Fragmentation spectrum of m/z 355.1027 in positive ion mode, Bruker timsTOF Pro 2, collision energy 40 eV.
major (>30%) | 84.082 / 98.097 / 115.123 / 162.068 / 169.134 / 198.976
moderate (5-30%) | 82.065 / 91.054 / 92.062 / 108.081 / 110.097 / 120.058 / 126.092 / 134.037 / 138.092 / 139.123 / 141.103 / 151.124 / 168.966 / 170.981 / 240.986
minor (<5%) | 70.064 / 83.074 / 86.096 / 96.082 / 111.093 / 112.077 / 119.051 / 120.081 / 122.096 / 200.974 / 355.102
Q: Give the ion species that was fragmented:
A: [M+H]+
Q: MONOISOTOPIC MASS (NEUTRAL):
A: 354.0943
Q: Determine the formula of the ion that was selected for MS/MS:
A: C16H24BrN2O2+
Q: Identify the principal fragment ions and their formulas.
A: 198.976 C8H8BrO+, 115.123 C6H15N2+, 84.082 C5H10N+
Q: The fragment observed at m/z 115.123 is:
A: C6H15N2+
Q: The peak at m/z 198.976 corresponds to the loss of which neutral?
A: C8H16N2O
Q: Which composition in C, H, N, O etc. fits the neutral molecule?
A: C16H23BrN2O2
Q: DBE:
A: 6
Q: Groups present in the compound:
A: amide; secondary amine; benzene ring; pyrrolidine; aryl bromide
Q: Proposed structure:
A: CNCC1CCN(C(=O)CCOc2ccc(C)cc2Br)C1
